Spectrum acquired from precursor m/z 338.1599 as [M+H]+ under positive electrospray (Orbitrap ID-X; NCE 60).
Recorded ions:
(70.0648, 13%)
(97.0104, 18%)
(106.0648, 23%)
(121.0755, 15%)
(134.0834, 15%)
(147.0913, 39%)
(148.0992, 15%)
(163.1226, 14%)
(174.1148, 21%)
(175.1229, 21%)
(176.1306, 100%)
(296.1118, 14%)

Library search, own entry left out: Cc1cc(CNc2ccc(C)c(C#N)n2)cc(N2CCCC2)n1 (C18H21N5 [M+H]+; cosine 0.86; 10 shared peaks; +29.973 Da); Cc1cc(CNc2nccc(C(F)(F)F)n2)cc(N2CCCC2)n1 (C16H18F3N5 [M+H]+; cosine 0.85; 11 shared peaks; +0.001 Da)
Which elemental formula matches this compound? C18H19N5O2
Assigned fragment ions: 70.0648 C4H8N+
From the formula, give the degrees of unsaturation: 12
Propose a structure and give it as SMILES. c1cccnc1-c1nc2ccc(NC(=O)C3(N)CCOCC3)cc2[nH]1
